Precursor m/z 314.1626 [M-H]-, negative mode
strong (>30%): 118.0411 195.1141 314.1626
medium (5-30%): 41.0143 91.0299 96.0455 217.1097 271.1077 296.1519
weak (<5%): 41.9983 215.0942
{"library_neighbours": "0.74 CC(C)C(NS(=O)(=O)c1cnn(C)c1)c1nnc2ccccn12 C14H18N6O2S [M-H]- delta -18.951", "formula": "C16H21N5O2", "diagnostic_ions": "41.9983 = cyanate", "smiles": "CC(C)C(NC(=O)C1CCCC(=O)N1)c1nnc2ccccn12", "instrument": "Orbitrap ID-X, MSn scans merged into one pseudo-MS2", "collision_energy": "merged NCE 20/30/40/60"}
